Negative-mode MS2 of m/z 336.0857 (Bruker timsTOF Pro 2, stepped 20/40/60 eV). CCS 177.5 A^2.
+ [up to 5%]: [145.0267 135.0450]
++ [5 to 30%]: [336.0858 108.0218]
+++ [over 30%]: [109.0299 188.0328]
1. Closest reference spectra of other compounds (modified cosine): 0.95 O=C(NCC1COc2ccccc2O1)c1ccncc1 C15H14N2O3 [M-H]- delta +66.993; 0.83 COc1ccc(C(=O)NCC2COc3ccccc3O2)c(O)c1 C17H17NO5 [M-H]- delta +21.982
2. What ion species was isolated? [M-H]-
3. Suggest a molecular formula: C17H14F3NO3
4. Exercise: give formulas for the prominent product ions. 188.0328 C8H5F3NO-; 109.0299 C6H5O2-; 108.0218 C6H4O2-
5. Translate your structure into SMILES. c1cccc2c1OC(CNC(=O)c1ccc(C(F)(F)F)cc1)CO2
6. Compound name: N-[(2,3-dihydro-1,4-benzodioxin-2-yl)methyl]-4-(trifluoromethyl)benzamide
